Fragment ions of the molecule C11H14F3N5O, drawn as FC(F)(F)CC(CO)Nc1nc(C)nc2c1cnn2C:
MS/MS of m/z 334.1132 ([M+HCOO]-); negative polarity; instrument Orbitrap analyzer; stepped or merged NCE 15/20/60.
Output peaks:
>30%: [288.108 / 162.078 [C7H8N5-]]
5-30%: [268.102 / 121.051 / 198.078 / 65.014 / 248.096]
<5%: [156.044 [C8H4N4-] / 171.067 [C9H7N4-] / 147.055 [C6H5N5-] / 228.090 / 147.067 [C7H7N4-]]
